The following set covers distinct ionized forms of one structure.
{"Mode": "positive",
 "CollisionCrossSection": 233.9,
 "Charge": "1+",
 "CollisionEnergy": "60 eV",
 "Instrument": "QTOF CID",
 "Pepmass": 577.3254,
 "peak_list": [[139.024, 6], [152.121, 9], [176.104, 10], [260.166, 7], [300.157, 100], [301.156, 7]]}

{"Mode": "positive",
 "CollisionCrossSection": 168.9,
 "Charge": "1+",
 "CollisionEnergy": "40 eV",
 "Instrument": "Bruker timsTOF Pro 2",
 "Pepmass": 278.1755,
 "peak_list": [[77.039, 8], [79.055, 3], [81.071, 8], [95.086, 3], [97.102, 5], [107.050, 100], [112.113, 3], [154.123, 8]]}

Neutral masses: 277.1681 from 577.3254 as [2M+Na]+, 277.1682 from 278.1755 as [M+H]+.
- Which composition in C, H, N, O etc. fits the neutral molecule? C16H23NO3
- Label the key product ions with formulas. from the [2M+Na]+ precursor, 300.157 C16H23NNaO3+; 260.166 C16H22NO2+; 176.104 C9H15NNaO+; 152.121 C10H16O+
- Annotated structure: CN(Cc1ccc(O)cc1)C(=O)CC1CCCCC1O
